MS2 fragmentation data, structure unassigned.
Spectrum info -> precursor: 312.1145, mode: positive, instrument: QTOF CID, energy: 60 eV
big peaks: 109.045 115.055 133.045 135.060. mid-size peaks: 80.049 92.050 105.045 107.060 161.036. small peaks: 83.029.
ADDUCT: [M+H]+
NEUTRAL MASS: 311.1070
PRECURSOR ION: C17H15FN3O2+
FRAGMENTS: 135.060 C9H8F+, 133.045 C9H6F+, 115.055 C9H7+, 109.045 C7H6F+, 107.060 C6H7N2+
DIAGNOSTIC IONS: 109.045 = fluorobenzyl
FORMULA: C17H14FN3O2
RDBE: 12
GROUPS: amide; benzene ring; imidazole; aryl fluoride
SMILES: O=C(NC1CCc2ccc(F)cc21)c1ccc2[nH]c(=O)[nH]c2c1
